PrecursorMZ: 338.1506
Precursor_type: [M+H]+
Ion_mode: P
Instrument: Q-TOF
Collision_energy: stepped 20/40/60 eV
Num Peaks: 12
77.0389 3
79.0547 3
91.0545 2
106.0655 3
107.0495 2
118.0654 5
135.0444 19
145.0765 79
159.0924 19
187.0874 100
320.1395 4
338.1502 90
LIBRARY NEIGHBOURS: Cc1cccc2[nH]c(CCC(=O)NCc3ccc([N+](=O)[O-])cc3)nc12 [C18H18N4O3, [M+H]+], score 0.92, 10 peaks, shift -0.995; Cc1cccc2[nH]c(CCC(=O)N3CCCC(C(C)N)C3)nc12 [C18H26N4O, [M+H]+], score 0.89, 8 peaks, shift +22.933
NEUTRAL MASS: 337.1426
CANDIDATE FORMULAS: C19H19N3O3 (+2.0 ppm), C9H17F6N7 (-4.9 ppm), C13H24ClN3O5 (+8.5 ppm); 49 CHNOPSFCl formulas within 10 ppm
FORMULA: C19H19N3O3
DIAGNOSTIC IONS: 91.0545 = benzyl/tropylium, 77.0389 = phenyl
GROUPS: carboxylic acid, amide, benzene ring, imidazole
SMILES: Cc1cccc2[nH]c(CCC(=O)NCc3cccc(C(=O)O)c3)nc12
